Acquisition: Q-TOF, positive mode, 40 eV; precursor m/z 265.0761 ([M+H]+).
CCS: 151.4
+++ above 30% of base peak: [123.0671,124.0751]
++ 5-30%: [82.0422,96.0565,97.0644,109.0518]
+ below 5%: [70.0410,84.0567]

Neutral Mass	264.0681
Precursor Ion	C11H13N4O2S+
Fragments	123.0671 C5H7N4+, 109.0518 C4H5N4+, 96.0565 C4H6N3+
Formula	C11H12N4O2S
Rdbe	8
Groups	aniline nitrogen; sulfonamide; benzene ring
Smiles	O=S(=O)(c1ccccc1)N1CCCn2ncnc21
Name	4-(benzenesulfonyl)-4H,5H,6H,7H-[1,2,4]triazolo[1,5-a]pyrimidine
